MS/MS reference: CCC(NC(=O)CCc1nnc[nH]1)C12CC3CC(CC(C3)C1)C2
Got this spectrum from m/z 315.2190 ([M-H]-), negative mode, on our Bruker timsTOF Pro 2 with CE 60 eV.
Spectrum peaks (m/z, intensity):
strong (>30%): 122.037 [C5H4N3O-] 94.041 [C4H4N3-] 81.033 [C5H5O-]
medium (5-30%): 315.215 121.053 [C5H5N4-] 119.037 [C5H3N4-] 96.057 [C4H6N3-] 95.025
